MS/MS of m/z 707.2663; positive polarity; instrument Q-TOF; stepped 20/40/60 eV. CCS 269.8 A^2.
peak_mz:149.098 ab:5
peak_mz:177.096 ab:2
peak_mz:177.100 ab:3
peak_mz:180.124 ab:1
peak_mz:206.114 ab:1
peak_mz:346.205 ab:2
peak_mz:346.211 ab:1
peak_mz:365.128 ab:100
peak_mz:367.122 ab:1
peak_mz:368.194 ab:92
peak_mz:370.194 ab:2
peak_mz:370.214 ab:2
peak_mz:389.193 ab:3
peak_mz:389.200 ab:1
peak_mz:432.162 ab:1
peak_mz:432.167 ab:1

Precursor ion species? [2M+Na]+
So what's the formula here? C19H19FN2O3
Best-matching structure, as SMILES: O=C(Cc1ccccc1)NCCNC(=O)C1Cc2cc(F)ccc2O1
Identify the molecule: N-{2-[(5-fluoro-2,3-dihydro-1-benzofuran-2-yl)formamido]ethyl}-2-phenylacetamide
